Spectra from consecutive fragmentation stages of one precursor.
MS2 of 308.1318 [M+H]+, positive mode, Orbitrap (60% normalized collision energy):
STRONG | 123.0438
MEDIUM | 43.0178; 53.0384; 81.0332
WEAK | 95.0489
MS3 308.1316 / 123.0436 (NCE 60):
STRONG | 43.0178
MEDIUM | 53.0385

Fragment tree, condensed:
C16H22NO3S+, minus C9H15NOS gives C7H7O2+
- Write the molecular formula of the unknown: C16H21NO3S
- Candidate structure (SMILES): Cc1cc(C(=O)NCCC(CCO)c2cccs2)c(C)o1
